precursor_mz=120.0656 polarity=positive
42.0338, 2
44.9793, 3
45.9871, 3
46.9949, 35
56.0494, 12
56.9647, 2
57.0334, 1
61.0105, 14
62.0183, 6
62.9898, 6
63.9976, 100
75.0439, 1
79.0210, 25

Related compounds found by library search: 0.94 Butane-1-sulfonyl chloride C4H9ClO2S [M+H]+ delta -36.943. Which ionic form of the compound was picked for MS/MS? [M+H]+. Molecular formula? C4H9NO3. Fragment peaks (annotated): 56.0494 C3H6N+. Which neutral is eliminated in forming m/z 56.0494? CH4O3. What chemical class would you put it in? Amino acids, peptides, and analogues. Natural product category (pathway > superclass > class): Amino acids and Peptides > Small peptides. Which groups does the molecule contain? carboxylic acid; alcohol; primary amine. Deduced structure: CC(O)C(N)C(=O)O. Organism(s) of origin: Escherichia coli, Caenorhabditis elegans, Saccharomyces cerevisiae, among others. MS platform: Orbitrap ID-X. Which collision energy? NCE 60.
